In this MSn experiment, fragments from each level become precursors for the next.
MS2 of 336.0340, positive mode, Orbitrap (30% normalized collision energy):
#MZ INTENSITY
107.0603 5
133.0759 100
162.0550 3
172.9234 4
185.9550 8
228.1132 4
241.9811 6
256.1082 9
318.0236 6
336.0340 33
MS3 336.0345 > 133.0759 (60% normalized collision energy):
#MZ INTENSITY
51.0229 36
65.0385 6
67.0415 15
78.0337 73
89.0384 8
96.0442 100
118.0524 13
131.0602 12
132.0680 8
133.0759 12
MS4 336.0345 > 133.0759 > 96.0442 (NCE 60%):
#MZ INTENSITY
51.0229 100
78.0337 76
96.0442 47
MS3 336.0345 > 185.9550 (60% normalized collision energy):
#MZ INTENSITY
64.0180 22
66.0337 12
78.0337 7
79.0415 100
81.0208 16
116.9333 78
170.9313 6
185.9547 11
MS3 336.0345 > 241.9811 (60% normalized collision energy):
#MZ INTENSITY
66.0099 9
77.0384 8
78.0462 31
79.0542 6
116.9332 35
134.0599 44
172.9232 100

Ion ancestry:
C14H15BrN3O2+ -(C6H6BrNO2)-> C8H9N2+
C14H15BrN3O2+ -(C8H10N2O)-> C6H5BrNO+
C14H15BrN3O2+ -(C5H6N2)-> C9H9BrNO2+
- Ionized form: [M+H]+
- Give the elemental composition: C14H14BrN3O2
- Please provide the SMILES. CN(C(=O)c1ccc(Br)o1)C1CN(c2ccccn2)C1
